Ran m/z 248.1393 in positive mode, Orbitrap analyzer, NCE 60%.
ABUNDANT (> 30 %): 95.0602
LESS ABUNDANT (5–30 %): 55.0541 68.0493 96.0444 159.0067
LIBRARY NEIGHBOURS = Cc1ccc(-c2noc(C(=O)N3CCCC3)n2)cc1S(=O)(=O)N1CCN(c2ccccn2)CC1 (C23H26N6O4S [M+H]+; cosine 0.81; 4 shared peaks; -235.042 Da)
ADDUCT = [M+H-H2O]+
CANDIDATE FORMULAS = C13H19N3O3 (-0.2 ppm), C11H21F2N3S (+0.6 ppm), C8H20ClN7O (+3.0 ppm), C7H20N7O2P (+3.7 ppm), C10H20FN3O4 (-4.5 ppm)
FORMULA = C13H19N3O3
FRAGMENTS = 96.0444 C5H6NO+, 95.0602 C5H7N2+, 68.0493 C4H6N+, 55.0541 C4H7+
CLASS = Organoheterocyclic compounds / Pyridines and derivatives
SMILES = O=C(CCCCCCC(=O)Nc1cccnc1)NO
NAME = pyroxamide
